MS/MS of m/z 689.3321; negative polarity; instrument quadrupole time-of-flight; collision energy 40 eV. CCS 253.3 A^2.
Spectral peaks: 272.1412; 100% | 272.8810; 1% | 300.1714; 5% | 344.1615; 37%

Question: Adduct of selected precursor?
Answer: [2M-H]-
Question: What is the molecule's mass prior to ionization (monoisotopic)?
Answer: 345.1689
Question: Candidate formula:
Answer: C18H23N3O4
Question: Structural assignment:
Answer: Cc1ccc(NC(=O)c2cc(C(C)C)nn2C)cc1OC(C)C(=O)O
Question: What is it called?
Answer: 2-{2-methyl-5-[1-methyl-3-(propan-2-yl)-1H-pyrazole-5-amido]phenoxy}propanoic acid
